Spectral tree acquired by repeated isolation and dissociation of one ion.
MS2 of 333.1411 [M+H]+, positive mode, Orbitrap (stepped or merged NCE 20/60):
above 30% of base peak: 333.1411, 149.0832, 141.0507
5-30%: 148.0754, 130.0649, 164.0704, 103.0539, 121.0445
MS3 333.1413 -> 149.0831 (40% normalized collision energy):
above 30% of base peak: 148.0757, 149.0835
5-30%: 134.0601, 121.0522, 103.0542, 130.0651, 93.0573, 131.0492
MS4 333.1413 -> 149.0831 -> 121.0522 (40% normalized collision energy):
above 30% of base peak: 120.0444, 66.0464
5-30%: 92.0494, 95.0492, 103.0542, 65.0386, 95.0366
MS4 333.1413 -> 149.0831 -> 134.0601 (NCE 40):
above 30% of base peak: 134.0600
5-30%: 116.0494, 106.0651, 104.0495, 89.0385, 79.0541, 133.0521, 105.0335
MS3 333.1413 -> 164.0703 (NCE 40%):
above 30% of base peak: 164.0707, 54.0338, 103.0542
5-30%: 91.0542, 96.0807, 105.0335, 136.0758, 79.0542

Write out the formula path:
C18H19F2N2O2+ -(C9H8F2NO)-> C9H11NO+ -(C2H4)-> C7H7NO+
C18H19F2N2O2+ -(C9H8F2NO)-> C9H11NO+ -(CH3)-> C8H8NO+
C18H19F2N2O2+ -(C9H9F2N)-> C9H10NO2+
Formula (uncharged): C18H18F2N2O2. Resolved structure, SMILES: O=C(NCCc1cccc(F)c1F)c1cc(=O)[nH]c2c1CCCC2.
